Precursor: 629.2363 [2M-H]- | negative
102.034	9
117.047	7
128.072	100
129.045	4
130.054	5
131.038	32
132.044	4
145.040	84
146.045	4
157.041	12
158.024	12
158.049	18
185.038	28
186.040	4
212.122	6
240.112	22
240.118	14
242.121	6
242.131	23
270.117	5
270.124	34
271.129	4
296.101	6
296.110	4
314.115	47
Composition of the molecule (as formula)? C16H17N3O4
Label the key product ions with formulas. 314.115 C16H16N3O4-, 270.124 C15H16N3O2-, 242.131 C14H16N3O-, 145.040 C8H5N2O-, 128.072 C6H10NO2-
Predicted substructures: carboxylic acid; amide; benzene ring; piperidine
Q: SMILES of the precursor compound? O=C(O)C1CCCCN1C(=O)Cn1ncc(=O)c2ccccc21
Exam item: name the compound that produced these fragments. (2R)-1-[2-(4-oxo-1,4-dihydrocinnolin-1-yl)acetyl]piperidine-2-carboxylic acid
Instrument: Bruker timsTOF Pro 2
CE: 60 eV
CCS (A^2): 244.8
